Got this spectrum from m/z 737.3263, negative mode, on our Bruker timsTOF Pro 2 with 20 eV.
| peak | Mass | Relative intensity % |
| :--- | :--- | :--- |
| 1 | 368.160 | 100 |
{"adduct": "[2M-H]-", "neutral_mass": "369.1664", "formula": "C18H22F3N3O2", "precursor_ion": "C36H43F6N6O4-"}
